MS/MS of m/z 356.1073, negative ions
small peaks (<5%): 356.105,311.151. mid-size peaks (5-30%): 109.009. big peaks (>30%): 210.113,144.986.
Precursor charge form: [M-H]-
Formula: C17H21ClFNO4
Label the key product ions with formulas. 210.113 C11H16NO3-, 144.986 C6H3ClFO-
Candidate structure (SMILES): O=C(O)CCC1CCCN(C(=O)CCOc2ccc(F)cc2Cl)C1
MS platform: Bruker timsTOF Pro 2
Which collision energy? stepped 20/40/60 eV
CCS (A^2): 188.5
